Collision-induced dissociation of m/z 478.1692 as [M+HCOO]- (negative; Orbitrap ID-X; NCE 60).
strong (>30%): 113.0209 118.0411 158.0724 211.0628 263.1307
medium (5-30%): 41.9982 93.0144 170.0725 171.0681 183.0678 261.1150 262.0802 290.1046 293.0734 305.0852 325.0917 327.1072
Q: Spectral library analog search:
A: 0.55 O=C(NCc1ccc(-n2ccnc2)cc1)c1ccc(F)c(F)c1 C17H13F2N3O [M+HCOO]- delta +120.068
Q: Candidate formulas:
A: C24H21F2N5O (-1.0 ppm), C14H27F4N7S2 (+1.0 ppm), C17H27N3O10 (+3.1 ppm), C16H28N5O7P (-3.8 ppm), C22H26F2N3O2P (-4.8 ppm); 72 CHNOPSFCl formulas within 5 ppm
Q: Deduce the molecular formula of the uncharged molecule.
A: C24H21F2N5O
Q: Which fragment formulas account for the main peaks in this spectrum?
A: 158.0724 C9H8N3-, 118.0411 C6H4N3-, 113.0209 C6H3F2-
Q: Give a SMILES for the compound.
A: O=C(c1cc(F)ccc1F)N1CCC2(C1)Nc1cccnc1N=C2NCc1ccccc1
